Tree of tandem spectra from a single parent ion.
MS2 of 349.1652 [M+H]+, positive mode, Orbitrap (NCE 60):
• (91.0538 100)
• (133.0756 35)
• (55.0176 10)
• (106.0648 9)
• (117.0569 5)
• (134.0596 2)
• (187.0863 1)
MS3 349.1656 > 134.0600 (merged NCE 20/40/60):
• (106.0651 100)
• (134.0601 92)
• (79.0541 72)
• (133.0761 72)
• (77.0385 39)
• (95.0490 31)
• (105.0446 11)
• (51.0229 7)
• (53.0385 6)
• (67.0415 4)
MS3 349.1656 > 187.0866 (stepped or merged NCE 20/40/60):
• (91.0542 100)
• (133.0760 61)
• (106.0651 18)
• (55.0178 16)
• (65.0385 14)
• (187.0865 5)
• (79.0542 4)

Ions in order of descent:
C20H21N4O2+ -(C12H13N3O)-> C8H8NO+
C20H21N4O2+ -(C9H10N2O)-> C11H11N2O+
{"formula": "C20H20N4O2", "smiles": "Cc1ccc(NC(=O)N2CC(c3nc(Cc4ccccc4)no3)C2)cc1"}
